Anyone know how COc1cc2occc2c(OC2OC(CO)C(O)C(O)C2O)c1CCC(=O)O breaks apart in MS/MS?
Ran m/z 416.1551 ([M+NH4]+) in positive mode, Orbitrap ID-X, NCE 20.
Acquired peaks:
177.0550 (172, C10H9O3+), 187.0392 (84, C11H7O3+), 219.0656 (999, C12H11O4+), 237.0762 (197, C12H13O5+)
